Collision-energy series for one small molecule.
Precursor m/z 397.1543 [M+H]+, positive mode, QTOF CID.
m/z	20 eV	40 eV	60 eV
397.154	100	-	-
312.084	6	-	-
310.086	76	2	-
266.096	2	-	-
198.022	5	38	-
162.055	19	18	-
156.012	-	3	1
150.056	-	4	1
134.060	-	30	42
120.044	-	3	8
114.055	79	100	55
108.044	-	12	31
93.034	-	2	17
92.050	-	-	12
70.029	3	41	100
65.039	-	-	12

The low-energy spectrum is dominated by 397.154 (C17H25N4O5S+), the high-energy spectrum by 70.029 (C3H4NO+).
fragments: 310.086 C13H16N3O4S+; 198.022 C8H8NO3S+; 134.060 C8H8NO+; 114.055 C5H8NO2+; 108.044 C6H6NO+; 92.050 C6H6N+; 70.029 C3H4NO+
formula: C17H24N4O5S
smiles: CC(=O)Nc1ccc(S(=O)(=O)N2CCN(C(=O)N3CCOCC3)CC2)cc1
